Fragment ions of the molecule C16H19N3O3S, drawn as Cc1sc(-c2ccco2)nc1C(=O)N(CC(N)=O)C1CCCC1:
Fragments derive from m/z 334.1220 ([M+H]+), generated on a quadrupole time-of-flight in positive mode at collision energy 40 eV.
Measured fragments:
{[192.012,1.00] = C9H6NO2S+, [221.038,0.31] = C10H9N2O2S+, [164.018,0.30] = C8H6NOS+, [166.033,0.25] = C8H8NOS+, [138.038,0.13] = C7H8NS+, [194.011,0.07], [122.991,0.05], [110.991,0.05] = C5H3OS+, [70.995,0.04]}
